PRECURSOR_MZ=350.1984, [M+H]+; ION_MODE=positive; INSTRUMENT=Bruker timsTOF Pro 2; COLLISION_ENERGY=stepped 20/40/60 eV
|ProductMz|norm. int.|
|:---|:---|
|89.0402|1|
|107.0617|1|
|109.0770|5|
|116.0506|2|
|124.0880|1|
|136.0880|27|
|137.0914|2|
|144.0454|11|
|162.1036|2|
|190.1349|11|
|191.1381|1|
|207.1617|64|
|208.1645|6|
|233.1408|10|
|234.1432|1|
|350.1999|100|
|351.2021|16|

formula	C20H23N5O
name	N-[1-(2,6-dimethylpyrimidin-4-yl)piperidin-4-yl]-1H-indole-2-carboxamide
smiles	Cc1cc(N2CCC(NC(=O)c3cc4ccccc4[nH]3)CC2)nc(C)n1
